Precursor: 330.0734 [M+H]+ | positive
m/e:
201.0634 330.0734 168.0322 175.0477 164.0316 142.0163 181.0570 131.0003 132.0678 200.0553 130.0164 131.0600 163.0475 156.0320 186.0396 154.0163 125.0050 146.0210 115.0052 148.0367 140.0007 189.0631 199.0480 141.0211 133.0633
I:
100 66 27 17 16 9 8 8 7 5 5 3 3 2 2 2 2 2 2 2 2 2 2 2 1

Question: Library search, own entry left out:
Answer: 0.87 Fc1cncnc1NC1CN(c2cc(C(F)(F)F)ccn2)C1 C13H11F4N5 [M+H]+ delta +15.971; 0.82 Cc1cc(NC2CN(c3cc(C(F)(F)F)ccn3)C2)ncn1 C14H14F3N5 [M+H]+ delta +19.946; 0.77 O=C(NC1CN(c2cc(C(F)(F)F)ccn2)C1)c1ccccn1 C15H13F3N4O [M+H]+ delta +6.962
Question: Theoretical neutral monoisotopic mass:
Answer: 329.0655
Question: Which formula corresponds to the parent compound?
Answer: C13H11ClF3N5
Question: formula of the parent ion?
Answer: C13H12ClF3N5+
Question: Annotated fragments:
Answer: 201.0634 C9H8F3N2+, 200.0553 C9H7F3N2+, 181.0570 C9H7F2N2+, 175.0477 C7H6F3N2+, 168.0322 C7H7ClN3+, 142.0163 C5H5ClN3+, 130.0164 C4H5ClN3+
Question: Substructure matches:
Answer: pyridine; pyrimidine; trifluoromethyl; aryl chloride
Question: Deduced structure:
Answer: FC(F)(F)c1ccnc(N2CC(Nc3ncc(Cl)cn3)C2)c1
Question: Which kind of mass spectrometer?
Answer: Orbitrap ID-X
Question: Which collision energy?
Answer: NCE 20/30/60 merged
